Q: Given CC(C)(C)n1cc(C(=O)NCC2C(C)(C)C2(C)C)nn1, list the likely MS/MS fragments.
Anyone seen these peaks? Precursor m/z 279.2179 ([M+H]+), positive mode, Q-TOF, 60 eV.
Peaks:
m/z | Abund | ion
:--- | :--- | :---
69.009 | 7 | 
83.086 | 13 | C6H11+
94.065 | 2 | C6H8N+
96.020 | 100 | C3H2N3O+
96.081 | 2 | C6H10N+
97.090 | 4 | C6H11N+
109.102 | 3 | C8H13+
112.113 | 10 | C7H14N+
126.129 | 2 | C8H16N+
Collision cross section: 172.0
